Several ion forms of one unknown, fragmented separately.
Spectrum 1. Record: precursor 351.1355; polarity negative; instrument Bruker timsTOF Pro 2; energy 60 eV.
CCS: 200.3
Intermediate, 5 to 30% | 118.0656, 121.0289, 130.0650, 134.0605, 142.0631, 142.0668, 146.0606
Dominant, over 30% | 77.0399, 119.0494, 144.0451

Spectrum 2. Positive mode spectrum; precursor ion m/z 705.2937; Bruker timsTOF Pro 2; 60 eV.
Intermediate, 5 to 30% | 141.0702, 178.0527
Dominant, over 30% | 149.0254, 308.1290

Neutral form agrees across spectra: 352.1428 from 351.1355 as [M-H]-, 352.1432 from 705.2937 as [2M+H]+.
Write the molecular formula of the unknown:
C20H20N2O4
Annotate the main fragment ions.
from the [2M+H]+ precursor, 308.1290 C19H18NO3+, 141.0702 C11H9+
Structure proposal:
NC(=O)C1(c2ccccc2)CCN(C(=O)c2ccc(C(=O)O)cc2)CC1
